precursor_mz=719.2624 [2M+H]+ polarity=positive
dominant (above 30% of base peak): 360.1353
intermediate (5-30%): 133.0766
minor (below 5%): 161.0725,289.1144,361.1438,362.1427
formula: C18H18FN3O4
smiles: c1(F)cc(NC(=O)C2CCc3ncncc3C2)ccc1OC(C)C(=O)O
instrument: Bruker timsTOF Pro 2
collision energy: 20/40/60 eV combined
ccs: 247.9
